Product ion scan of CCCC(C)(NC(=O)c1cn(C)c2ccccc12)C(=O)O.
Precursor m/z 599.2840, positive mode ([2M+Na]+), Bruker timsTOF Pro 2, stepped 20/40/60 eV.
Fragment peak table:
311.138	999
198.053	77
197.069	93
158.061	101
